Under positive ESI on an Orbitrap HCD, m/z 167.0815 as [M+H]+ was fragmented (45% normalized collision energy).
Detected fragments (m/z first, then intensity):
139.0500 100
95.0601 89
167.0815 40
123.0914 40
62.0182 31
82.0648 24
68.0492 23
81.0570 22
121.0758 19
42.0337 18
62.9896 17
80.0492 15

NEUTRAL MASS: 166.0742
PRECURSOR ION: C8H11N2O2+
FRAGMENTS: 139.0500 C6H7N2O2+, 123.0914 C7H11N2+, 95.0601 C5H7N2+
NEUTRAL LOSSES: C2H4 (ethylene) to 139.0500, CO2 (carbon dioxide) to 123.0914
FORMULA: C8H10N2O2
RDBE: 5
GROUPS: carboxylic acid; pyrazole
SMILES: Cn1nc2c(c1C(=O)O)CCC2
